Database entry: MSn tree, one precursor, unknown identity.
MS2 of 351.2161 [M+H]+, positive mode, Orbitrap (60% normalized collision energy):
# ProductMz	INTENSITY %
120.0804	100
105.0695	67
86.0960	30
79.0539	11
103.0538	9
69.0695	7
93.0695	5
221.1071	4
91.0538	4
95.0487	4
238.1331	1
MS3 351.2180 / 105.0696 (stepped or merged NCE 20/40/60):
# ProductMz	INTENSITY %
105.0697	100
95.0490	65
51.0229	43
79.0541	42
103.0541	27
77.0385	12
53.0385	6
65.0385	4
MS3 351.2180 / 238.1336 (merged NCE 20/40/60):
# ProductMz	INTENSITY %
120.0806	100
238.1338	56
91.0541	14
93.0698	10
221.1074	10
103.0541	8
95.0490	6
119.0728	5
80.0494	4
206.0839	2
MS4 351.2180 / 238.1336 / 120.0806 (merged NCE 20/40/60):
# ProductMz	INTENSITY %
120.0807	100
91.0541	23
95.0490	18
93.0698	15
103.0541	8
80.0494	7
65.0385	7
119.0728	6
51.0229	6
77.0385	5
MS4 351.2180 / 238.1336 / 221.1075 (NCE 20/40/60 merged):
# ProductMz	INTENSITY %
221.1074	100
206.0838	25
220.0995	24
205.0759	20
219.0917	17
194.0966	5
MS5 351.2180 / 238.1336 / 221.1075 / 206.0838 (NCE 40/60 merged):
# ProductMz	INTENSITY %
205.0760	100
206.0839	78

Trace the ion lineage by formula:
C21H27N4O+, minus C13H18N4O gives C8H9+
C21H27N4O+, minus C6H11NO gives C15H16N3+, minus C7H6N2 gives C8H10N+
C21H27N4O+, minus C6H11NO gives C15H16N3+, minus H3N gives C15H13N2+, minus CH3 gives C14H10N2+
- State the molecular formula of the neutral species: C21H26N4O
- Assigned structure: CC(C)(C)C(N)C(=O)NCc1cccc(Cn2cnc3ccccc32)c1
